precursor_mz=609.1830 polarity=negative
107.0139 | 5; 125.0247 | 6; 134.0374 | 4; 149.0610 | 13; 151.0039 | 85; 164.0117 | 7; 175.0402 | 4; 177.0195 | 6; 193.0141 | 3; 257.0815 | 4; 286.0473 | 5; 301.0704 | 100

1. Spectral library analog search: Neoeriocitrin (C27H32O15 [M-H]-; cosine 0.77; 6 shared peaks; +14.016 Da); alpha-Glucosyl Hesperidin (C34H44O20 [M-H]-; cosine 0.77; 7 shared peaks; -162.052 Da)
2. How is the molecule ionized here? [M-H]-
3. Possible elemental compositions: C28H34O15 (+0.8 ppm), C18H38Cl2FN10O4PS (+1.0 ppm), C22H35F4N2O11P (-1.9 ppm), C30H31F5N2O4S (-3.6 ppm), C25H33F2N8O2PS2 (+4.8 ppm); 450 CHNOPSFCl formulas within 5 ppm
4. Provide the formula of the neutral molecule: C28H34O15
5. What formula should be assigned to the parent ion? C28H33O15-
6. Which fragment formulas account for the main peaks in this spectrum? 301.0704 C16H13O6-, 164.0117 C8H4O4-, 151.0039 C7H3O4-, 149.0610 C9H9O2-, 125.0247 C6H5O3-
7. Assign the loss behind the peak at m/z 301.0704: C12H20O9
8. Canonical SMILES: O(c1cc(O)c2c(c1)OC(c1ccc(O)c(OC)c1)CC2=O)C1OC(CO)C(O)C(O)C1OC1OC(C)C(O)C(O)C1O
9. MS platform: Orbitrap ID-X
10. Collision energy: NCE 45
